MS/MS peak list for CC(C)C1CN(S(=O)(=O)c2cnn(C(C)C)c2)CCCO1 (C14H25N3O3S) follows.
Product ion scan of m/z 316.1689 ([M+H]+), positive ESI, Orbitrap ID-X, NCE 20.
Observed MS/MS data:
(316.1685,42)
(274.1222,11)
(260.1064,8)
(248.1063,19)
(238.1417,3)
(230.0959,8)
(216.0802,100)
(206.0594,5)
(174.0332,20)
(173.0381,29)
(157.0429,3)
(150.0219,23)
(145.0395,3)
(143.1304,24)
(128.1069,13)
(126.1276,8)
(111.0916,15)
(70.0651,4)
(69.0698,9)
(58.0651,3)
